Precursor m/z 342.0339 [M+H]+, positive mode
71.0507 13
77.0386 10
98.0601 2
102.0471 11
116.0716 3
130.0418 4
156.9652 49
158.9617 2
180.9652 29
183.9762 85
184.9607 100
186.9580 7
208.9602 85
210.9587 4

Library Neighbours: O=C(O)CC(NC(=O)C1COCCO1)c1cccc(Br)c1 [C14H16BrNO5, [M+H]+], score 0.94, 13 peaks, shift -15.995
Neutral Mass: 341.0263
Formula: C14H16BrNO4
Precursor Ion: C14H17BrNO4+
Fragments: 208.9602 C9H6BrO+; 183.9762 C7H7BrN+; 156.9652 C6H6Br+
Diagnostic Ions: 77.0386 = phenyl
Smiles: O=C(O)CC(NC(=O)C1CCCO1)c1cccc(Br)c1
Instrument: Bruker timsTOF Pro 2
Collision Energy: 40 eV
Ccs: 169.1
